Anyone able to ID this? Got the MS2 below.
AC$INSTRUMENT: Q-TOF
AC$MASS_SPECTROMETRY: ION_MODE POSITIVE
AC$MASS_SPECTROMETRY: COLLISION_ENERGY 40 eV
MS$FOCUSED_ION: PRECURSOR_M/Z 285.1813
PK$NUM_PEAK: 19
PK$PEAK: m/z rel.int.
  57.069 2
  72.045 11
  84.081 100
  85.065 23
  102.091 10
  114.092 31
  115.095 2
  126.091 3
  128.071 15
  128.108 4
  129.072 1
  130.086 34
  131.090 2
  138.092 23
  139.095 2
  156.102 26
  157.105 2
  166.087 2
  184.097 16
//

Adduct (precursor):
[M+H]+
Which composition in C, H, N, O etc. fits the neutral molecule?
C14H24N2O4
Canonical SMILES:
C(=O)(O)C1CCCCN1C(=O)CCNC(=O)C(C)(C)C
